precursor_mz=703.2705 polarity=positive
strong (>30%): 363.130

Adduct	[2M+Na]+
Neutral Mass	340.1399
Formula	C17H19F3N2O2
Rdbe	8
Instrument	Bruker timsTOF Pro 2
Collision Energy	20 eV
Ccs	256.7
